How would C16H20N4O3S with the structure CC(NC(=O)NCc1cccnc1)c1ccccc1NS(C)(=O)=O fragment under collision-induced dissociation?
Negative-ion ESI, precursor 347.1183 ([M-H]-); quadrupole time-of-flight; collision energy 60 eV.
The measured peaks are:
63.9623 49 O2S-
76.9699 50 CHO2S-
78.9853 71 CH3O2S-
92.0495 75 C6H6N-
92.0558 19
118.0685 9
135.0936 69 C8H11N2-
213.0704 100 C9H13N2O2S-
CCS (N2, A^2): 178.9
